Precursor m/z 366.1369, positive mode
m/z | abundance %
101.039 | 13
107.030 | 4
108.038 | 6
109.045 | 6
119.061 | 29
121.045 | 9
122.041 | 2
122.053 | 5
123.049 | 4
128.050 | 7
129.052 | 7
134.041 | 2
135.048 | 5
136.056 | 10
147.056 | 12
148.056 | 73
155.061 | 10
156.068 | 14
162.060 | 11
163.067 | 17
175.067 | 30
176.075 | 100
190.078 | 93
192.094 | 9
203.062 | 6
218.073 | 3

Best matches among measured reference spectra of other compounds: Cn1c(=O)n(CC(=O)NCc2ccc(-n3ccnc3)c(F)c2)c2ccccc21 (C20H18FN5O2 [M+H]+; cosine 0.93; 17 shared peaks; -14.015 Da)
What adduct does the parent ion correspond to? [M+H]+
Neutral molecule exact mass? 365.1288
Formulas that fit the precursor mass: C18H23NO5S (-0.2 ppm), C19H16FN5O2 (+2.2 ppm), C11H26ClFN3O5P (+3.7 ppm), C16H20FN5O2S (-7.0 ppm), C17H26Cl2FNO2 (-7.8 ppm); 88 CHNOPSFCl formulas within 10 ppm
Elemental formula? C19H16FN5O2
Main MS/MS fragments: 190.078 C10H9FN3+, 176.075 C10H9FN2+, 148.056 C9H7FN+
Assigned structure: O=C(Cn1c(=O)[nH]c2ccccc21)NCc1ccc(-n2ccnc2)c(F)c1
Which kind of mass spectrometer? Bruker timsTOF Pro 2
Energy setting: 60 eV
Collision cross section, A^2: 193.2
